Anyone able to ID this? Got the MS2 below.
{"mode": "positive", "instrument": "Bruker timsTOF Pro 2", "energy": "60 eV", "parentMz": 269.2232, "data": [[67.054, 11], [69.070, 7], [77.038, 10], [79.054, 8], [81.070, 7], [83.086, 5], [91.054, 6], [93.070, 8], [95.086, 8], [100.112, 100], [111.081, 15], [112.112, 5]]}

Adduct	[M+H]+
Neutral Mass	268.2151
Precursor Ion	C15H29N2O2+
Formula	C15H28N2O2
Groups	amide; secondary amine; piperidine
Smiles	CC1CCN(C(=O)CNC(C)C2CCOCC2)CC1
